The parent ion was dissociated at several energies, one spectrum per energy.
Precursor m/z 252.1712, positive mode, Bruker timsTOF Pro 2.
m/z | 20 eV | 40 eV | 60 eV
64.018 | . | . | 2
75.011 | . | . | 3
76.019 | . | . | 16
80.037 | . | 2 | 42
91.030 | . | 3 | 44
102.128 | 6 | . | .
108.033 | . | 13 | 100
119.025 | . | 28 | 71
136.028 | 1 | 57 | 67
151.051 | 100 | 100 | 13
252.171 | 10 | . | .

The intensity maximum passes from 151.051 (C7H7N2O2+) at low energy to 108.033 (C5H4N2O+) at high energy.
Adduct	[M+H]+
Fragments	151.051 C7H7N2O2+; 136.028 C6H4N2O2+; 119.025 C6H3N2O+; 108.033 C5H4N2O+; 91.030 C5H3N2+; 80.037 C4H4N2+; 76.019 C5H2N+
Formula	C13H21N3O2
Smiles	C(C)C(CC)N(C)C(=O)Nc1ccc(OC)nc1
Name	1-(6-methoxypyridin-3-yl)-3-methyl-3-(pentan-3-yl)urea
